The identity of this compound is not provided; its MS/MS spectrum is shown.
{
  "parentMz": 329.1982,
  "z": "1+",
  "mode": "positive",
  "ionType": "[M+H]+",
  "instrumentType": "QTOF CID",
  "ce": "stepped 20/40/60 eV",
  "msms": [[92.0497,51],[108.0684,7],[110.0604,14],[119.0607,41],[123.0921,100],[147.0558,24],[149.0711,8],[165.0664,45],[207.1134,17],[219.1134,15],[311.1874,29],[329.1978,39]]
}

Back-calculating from [M+H]+, 329.1982 - 1.0073 yields a neutral mass of 328.1909 Da.
Formula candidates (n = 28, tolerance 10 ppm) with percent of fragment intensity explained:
C15H25FN4O3 -0.4 ppm, 81%
C16H29N2O3P -2.0 ppm, 81%
C18H24N4O2 +3.0 ppm, 100%
C15H28N4O2S -7.2 ppm, 81%
Selected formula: C18H24N4O2 (error +3.0 ppm, RDBE 9).
Peak-by-peak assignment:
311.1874 C18H23N4O+, loss of water (H2O)
207.1134 C11H15N2O2+, loss of C7H10N2
165.0664 C8H9N2O2+, loss of C10H16N2
147.0558 C8H7N2O+, loss of C10H18N2O
123.0921 C7H11N2+, loss of C11H14N2O2
119.0607 C7H7N2+, loss of C11H18N2O2
92.0497 C6H6N+, loss of C12H19N3O2
Formula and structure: C18H24N4O2; c1ccnc(N(C)C(=O)C2CCOC2c2ccnn2C(C)C)c1C
